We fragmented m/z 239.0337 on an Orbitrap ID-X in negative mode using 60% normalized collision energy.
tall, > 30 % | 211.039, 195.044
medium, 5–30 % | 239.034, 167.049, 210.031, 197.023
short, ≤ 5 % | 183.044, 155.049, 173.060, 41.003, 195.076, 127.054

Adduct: [M-H]-
Fragments: 211.039 C13H7O3-, 210.031 C13H6O3-, 195.044 C13H7O2-, 183.044 C12H7O2-, 167.049 C12H7O-
Formula: C14H8O4
Rdbe: 11
Class: Anthracenes
Groups: ketone, phenol, benzene ring
Smiles: O=C1c2ccccc2C(=O)c2c(O)cc(O)cc21
Name: Xanthopurpurin
Main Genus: Rubia
